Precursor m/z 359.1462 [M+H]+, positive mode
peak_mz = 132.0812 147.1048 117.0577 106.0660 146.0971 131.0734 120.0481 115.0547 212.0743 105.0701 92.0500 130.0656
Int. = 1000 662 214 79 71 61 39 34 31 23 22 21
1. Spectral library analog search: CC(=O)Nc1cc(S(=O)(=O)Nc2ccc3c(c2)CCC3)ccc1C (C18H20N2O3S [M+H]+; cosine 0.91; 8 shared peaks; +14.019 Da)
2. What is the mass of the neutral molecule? 358.1385
3. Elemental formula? C16H26N2O3S2
4. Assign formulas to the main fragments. 212.0743 C10H14NO2S+, 147.1048 C10H13N+, 146.0971 C10H12N+, 120.0481 C4H10NOS+, 106.0660 C7H8N+
5. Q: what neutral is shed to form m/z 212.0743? C6H13NOS
6. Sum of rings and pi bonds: 5
7. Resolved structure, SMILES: CCS(=O)(=O)c1ccc(NCC(C)(C)N2CCS(=O)CC2)cc1
8. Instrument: Bruker timsTOF Pro 2
9. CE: 60 eV
10. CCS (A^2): 182.7
